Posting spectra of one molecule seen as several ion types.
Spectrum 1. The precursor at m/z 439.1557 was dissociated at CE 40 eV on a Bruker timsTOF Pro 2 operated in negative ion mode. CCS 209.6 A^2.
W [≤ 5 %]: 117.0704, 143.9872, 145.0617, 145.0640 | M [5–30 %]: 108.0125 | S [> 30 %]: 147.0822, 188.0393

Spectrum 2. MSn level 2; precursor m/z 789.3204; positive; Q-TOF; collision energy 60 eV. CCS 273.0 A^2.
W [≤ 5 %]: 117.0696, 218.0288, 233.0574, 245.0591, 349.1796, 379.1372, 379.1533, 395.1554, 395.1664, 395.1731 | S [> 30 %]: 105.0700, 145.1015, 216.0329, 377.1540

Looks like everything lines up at 394.1575 from 439.1557 as [M+HCOO]-; 394.1566 from 789.3204 as [2M+H]+ neutral.
MolecularFormula: C19H26N2O5S
Main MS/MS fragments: from the [2M+H]+ precursor, 216.0329 C8H10NO4S+, 145.1015 C11H13+, 105.0700 C8H9+
Proposed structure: Cc1ccc(CC(CO)CNC(=O)c2cc(S(=O)(=O)N(C)C)c(C)o2)cc1
